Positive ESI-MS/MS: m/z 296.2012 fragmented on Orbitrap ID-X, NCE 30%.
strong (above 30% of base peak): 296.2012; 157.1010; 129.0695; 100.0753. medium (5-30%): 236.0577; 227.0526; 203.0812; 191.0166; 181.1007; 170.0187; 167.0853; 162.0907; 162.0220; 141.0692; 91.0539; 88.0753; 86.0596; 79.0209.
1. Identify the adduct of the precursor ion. [M+H-H2O]+
2. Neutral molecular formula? C20H27NO2
3. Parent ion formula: C20H26NO+
4. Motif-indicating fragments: 100.0753 = methylene-morpholinium
5. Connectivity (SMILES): c1ccc(C(O)(CC#CCN2CCOCC2)C2CCCC2)cc1
